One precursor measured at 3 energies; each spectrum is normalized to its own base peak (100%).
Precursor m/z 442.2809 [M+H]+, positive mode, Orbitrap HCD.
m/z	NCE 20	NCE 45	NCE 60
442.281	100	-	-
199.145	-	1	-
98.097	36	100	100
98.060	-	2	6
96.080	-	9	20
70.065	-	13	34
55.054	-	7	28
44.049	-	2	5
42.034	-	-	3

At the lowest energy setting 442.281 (C24H36N5O3+) is the base peak; at the highest, 98.097 (C6H12N+) is.
fragments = 98.097 C6H12N+; 96.080 C6H10N+; 70.065 C4H8N+; 55.054 C4H7+
formula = C24H35N5O3
smiles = C1(C(=O)N(CC(C)C)C2CCN(C)CC2)CN(Cc2nc3ccccc3c(=O)[nH]2)CCO1
